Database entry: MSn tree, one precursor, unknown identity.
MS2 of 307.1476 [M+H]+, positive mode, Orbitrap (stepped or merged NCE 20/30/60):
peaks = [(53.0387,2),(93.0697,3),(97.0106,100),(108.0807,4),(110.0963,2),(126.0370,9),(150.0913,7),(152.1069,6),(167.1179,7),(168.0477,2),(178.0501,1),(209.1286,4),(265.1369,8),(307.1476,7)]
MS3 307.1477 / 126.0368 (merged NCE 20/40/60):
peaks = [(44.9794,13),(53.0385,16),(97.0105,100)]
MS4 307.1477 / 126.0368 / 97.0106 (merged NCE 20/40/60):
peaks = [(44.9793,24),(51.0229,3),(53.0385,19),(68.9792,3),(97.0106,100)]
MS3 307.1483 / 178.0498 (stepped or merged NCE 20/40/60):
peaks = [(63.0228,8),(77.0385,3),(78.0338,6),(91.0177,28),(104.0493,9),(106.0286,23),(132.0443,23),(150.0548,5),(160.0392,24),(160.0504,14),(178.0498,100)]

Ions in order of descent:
C16H23N2O2S+, minus C10H15NO2 gives C6H8NS+, minus CH3N gives C5H5S+
FORMULA	C16H22N2O2S
SMILES	CC(=O)N1CCC2(CC1)CC2N(Cc1ccsc1)C(C)=O
